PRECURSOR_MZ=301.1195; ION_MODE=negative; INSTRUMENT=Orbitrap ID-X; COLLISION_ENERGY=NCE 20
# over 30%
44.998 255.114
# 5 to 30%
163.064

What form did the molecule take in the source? [M+HCOO]-
Best-fit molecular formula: C15H16N2O2
Which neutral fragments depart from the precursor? CH2O2 (formic acid from the adduct) to 255.114
Tentative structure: CCC(=O)Nc1cccc(OCc2cccnc2)c1
